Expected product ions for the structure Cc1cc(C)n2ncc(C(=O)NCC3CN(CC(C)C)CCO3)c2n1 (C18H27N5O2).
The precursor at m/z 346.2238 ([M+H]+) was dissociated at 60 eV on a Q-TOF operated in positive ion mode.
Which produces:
174.0667:100[C9H8N3O+] 146.0722:19[C8H8N3+] 119.0608:7 78.0342:4[C5H4N+] 92.0499:2[C6H6N+] 105.0453:2
CCS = 191.8
